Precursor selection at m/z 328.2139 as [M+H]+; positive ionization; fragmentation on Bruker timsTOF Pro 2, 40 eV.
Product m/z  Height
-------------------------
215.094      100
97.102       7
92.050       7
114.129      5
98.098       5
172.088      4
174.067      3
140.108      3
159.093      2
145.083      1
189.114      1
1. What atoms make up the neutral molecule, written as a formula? C18H25N5O
2. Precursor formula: C18H26N5O+
3. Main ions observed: 215.094 C11H11N4O+, 174.067 C9H8N3O+, 172.088 C10H10N3+, 140.108 C8H14NO+, 114.129 C7H16N+, 98.098 C6H12N+, 97.102 C7H13+, 92.050 C6H6N+
4. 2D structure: Cc1ccnc(-n2nc(C)cc2NC(=O)N2CC(C)CC2(C)C)c1
